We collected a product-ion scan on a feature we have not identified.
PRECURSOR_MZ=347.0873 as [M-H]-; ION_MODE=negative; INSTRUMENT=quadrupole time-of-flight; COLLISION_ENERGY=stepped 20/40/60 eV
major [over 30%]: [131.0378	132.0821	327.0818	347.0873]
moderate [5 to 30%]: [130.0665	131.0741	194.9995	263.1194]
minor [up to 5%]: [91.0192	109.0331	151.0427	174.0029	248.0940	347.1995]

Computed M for [M-H]-: 347.0873 + 1.0073 = 348.0946
Elemental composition C17H17FN2O3S (+0.5 ppm, RDBE 10), picked from 107 formulas within 10 ppm.
Fragment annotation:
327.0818 C17H15N2O3S-, loss of hydrogen fluoride (FH)
194.9995 C8H5NO3S-, loss of C9H11FN
132.0821 C9H10N-, loss of C8H6FNO3S
131.0378 C8H5NO-, loss of C9H11FNO2S
130.0665 C9H8N-, loss of C8H8FNO3S
Here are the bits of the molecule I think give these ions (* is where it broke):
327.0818 *c1ccc(S(=O)(=O)Nc2ccc3c(c2)CCC3)cc1NC(C)=O
194.9995 *c1ccc(S(*)(=O)=O)cc1NC(C)=O
132.0821 *Nc1ccc2c(c1)CCC2
131.0378 *c1ccc(*)c(NC(C)=O)c1
The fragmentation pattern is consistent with CC(=O)Nc1cc(S(=O)(=O)Nc2ccc3c(c2)CCC3)ccc1F, formula C17H17FN2O3S.
